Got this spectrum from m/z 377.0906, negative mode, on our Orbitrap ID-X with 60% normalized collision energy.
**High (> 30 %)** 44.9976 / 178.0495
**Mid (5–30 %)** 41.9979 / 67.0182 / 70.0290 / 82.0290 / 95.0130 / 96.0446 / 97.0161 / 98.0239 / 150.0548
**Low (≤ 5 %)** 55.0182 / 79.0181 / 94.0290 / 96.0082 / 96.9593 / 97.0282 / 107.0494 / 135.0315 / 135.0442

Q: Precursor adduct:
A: [M+HCOO]-
Q: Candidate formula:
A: C17H17ClN2O3
Q: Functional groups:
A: amide, lactam, benzene ring, furan, aryl chloride
Q: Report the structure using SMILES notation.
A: Cc1ccc(N2CC(C(=O)NCc3ccco3)CC2=O)cc1Cl
